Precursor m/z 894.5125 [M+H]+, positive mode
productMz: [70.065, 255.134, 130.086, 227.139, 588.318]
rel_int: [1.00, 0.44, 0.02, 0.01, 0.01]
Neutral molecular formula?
C50H67N7O8
Parent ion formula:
C50H68N7O8+
Chemical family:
Carboxylic acids and derivatives / Amino acids, peptides, and analogues
Which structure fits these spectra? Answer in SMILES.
COC(=O)NC(C(=O)N1CCCC1C(=O)Nc1ccc(C2CCC(c3ccc(NC(=O)C4CCCN4C(=O)C(NC(=O)OC)C(C)C)cc3)N2c2ccc(C(C)(C)C)cc2)cc1)C(C)C
Which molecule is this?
Ombitasvir
Instrument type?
Orbitrap ID-X
Energy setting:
NCE 20%
